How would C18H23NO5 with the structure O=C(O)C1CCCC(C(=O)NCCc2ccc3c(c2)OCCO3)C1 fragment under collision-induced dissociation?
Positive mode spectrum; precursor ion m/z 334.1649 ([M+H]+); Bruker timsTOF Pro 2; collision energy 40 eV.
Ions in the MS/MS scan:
tall (> 30 %) at m/z 163.076 [C10H11O2+].
medium (5–30 %) at m/z 81.070 [C6H9+], 91.054 [C7H7+].
short (≤ 5 %) at m/z 119.050 [C8H7O+], 180.102 [C10H14NO2+].
CCS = 178.8
